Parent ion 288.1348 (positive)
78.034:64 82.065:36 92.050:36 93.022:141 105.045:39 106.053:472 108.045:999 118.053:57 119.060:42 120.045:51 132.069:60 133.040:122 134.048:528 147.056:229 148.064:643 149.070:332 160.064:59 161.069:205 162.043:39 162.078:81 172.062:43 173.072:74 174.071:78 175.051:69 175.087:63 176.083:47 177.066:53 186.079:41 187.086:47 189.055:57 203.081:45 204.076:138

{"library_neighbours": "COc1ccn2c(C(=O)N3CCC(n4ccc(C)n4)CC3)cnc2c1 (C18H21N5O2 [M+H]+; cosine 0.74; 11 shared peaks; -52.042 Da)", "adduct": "[M+H]+", "formula": "C15H17N3O3", "name": "4-{7-methoxyimidazo[1,2-a]pyridine-3-carbonyl}-7-oxa-4-azaspiro[2.5]octane", "smiles": "COc1ccn2c(C(=O)N3CCOCC34CC4)cnc2c1", "instrument": "Bruker timsTOF Pro 2", "collision_energy": "60 eV", "ccs": "165.1"}
